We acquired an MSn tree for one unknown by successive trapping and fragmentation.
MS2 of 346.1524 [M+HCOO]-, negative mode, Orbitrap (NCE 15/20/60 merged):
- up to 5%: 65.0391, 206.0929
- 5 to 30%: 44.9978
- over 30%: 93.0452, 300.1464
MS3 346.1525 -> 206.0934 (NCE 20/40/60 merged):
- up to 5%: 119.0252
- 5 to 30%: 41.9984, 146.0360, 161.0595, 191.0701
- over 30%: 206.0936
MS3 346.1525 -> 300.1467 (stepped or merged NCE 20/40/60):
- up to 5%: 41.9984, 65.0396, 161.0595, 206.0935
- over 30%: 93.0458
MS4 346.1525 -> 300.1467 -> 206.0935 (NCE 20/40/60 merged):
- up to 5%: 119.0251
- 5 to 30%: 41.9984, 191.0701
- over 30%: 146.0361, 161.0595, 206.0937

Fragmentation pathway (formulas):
C16H20N5O4- -(C6H8N2O2)-> C10H12N3O2-
C16H20N5O4- -(CH2O2)-> C15H18N5O2- -(C5H6N2)-> C10H12N3O2-
Q: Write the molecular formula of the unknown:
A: C15H19N5O2
Q: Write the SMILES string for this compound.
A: Cc1nnccc1C(=O)NCC1(c2cnn(C)c2)CCCO1
